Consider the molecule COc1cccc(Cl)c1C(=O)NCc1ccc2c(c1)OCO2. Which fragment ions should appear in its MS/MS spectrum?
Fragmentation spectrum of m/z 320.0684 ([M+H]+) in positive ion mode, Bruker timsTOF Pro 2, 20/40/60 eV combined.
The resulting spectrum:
above 30% of base peak: [135.045]
5-30%: [77.040, 169.006]
below 5%: [79.056, 105.035, 320.069]
Ion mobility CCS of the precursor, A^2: 170.4
